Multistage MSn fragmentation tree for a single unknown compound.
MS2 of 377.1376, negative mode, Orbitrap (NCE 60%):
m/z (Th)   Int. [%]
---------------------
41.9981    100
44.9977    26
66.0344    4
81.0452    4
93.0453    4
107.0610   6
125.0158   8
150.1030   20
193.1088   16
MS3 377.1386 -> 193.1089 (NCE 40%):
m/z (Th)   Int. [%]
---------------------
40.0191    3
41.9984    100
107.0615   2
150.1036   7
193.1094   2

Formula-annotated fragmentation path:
C18H22ClN4O3- -(C9H9ClO2)-> C9H13N4O-
1. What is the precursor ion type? [M+HCOO]-
2. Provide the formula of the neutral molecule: C17H21ClN4O
3. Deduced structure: CN1CCCC1c1cc(C(=O)NCCc2ccc(Cl)cc2)n[nH]1
